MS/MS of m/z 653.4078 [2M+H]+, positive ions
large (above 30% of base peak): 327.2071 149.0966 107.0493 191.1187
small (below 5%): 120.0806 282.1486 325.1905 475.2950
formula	C20H26N2O2
diagnostic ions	107.0493 = hydroxybenzyl
rdbe	9
smiles	CCCOc1ccc(CNc2cc(C(=O)NCC)ccc2C)cc1
instrument	Bruker timsTOF Pro 2
collision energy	20/40/60 eV combined
ccs	262.5
